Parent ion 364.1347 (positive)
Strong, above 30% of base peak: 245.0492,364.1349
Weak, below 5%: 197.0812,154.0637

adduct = [M+Na]+
formula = C20H23NO2S
precursor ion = C20H23NNaO2S+
groups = amide; benzene ring
smiles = Cc1ccc(C)c(CS(=O)CC(=O)N2CCc3ccccc3C2)c1
instrument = Bruker timsTOF Pro 2
collision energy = stepped 20/40/60 eV
ccs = 270.2
